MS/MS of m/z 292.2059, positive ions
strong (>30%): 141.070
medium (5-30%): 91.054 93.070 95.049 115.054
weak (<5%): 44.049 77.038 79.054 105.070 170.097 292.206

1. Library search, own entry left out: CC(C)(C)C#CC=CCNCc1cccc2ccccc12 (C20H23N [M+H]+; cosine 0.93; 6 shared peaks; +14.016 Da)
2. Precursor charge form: [M+H]+
3. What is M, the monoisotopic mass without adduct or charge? 291.1987
4. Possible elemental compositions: C21H25N (-0.3 ppm), C11H23F2N7 (+1.1 ppm), C13H29N3O2S (+2.0 ppm), C18H26FNO (-4.2 ppm)
5. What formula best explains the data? C21H25N
6. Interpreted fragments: 141.070 C11H9+; 115.054 C9H7+; 93.070 C7H9+; 91.054 C7H7+
7. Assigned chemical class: Naphthalenes
8. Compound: terbinafine
9. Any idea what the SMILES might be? CN(CC=CC#CC(C)(C)C)Cc1cccc2ccccc12
10. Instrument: Orbitrap ID-X
11. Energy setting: NCE 20/30/60 merged
